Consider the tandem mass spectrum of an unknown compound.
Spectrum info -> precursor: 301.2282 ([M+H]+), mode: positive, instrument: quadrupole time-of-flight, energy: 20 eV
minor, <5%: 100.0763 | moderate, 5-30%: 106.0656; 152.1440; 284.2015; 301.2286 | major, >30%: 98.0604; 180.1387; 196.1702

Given [M+H]+, one obtains M = 301.2282 - 1.0073 = 300.2209 Da.
For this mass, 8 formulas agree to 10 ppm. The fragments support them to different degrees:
C16H29FN2O2 -1.3 ppm, 90%
C19H28N2O +2.5 ppm, 100%
C9H26F2N8O +3.9 ppm, 43%
C16H32N2OS -8.7 ppm, 90%
The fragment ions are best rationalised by C19H28N2O (delta +2.5 ppm, RDBE 7).
Observed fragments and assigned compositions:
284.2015 C19H26NO+, loss of ammonia (H3N)
196.1702 C12H22NO+, loss of C7H7N
180.1387 C11H18NO+, loss of C8H11N
152.1440 C10H18N+, loss of C9H11NO
106.0656 C7H8N+, loss of C12H21NO
98.0604 C5H8NO+, loss of C14H21N
Fragment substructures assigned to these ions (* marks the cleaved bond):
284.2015 *C(CC(=O)N1CCCC1CC1CCCC1)c1ccccc1
196.1702 *CC(=O)N1CCCC1CC1CCCC1
180.1387 *C(=O)N1CCCC1CC1CCCC1
152.1440 *N1CCCC1CC1CCCC1
It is 3-amino-1-[2-(cyclopentylmethyl)pyrrolidin-1-yl]-3-phenylpropan-1-one, C19H28N2O; SMILES string NC(CC(=O)N1CCCC1CC1CCCC1)c1ccccc1.
